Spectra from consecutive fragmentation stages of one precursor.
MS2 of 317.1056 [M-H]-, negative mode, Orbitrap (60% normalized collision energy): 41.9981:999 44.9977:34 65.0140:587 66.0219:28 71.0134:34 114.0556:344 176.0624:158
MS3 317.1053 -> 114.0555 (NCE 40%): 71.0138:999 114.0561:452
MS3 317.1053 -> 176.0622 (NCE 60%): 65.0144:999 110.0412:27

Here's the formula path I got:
C15H14FN4O3- -(C10H6FN3O)-> C5H8NO2-
C15H14FN4O3- -(C6H7NO3)-> C9H7FN3-
formula	C15H15FN4O3
smiles	C1C(NC(=O)Nc2ccnn2-c2ccc(F)cc2)CC1C(=O)O
